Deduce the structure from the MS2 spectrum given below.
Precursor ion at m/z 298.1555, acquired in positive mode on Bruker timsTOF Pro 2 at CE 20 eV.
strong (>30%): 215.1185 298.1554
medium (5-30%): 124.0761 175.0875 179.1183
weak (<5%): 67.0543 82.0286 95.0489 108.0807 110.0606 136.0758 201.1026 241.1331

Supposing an [M+H]+ ion, M works out to 298.1555 - 1.0073 = 297.1482 Da.
At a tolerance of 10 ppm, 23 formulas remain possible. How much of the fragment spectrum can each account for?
C9H21ClFN7O +0.7 ppm, 83%
C8H21FN7O2P +1.3 ppm, 98%
C17H19N3O2 +1.7 ppm, 100%
C12H20ClN7 +4.6 ppm, 87%
C10H16FN9O +6.9 ppm, 100%
Result: C17H19N3O2 (+1.7 ppm, RDBE 10). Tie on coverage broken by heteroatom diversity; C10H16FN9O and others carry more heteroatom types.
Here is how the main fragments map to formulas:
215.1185 C13H15N2O+, loss of C4H5NO
179.1183 C10H15N2O+, loss of C7H5NO
175.0875 C10H11N2O+, loss of C7H9NO
124.0761 C7H10NO+, loss of C10H10N2O
95.0489 C6H7O+, loss of C11H13N3O
Annotation: Cc1cc(C2CCCN2CCOc2cccc(C#N)c2)on1, C17H19N3O2
